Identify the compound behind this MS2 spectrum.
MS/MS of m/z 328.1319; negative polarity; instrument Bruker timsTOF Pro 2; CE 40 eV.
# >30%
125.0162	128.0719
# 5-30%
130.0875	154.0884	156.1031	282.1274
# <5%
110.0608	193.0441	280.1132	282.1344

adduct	[M+HCOO]-
formula	C15H22ClNO2
smiles	CC(C)(CO)NC(=O)CC(C)Cc1ccc(Cl)cc1
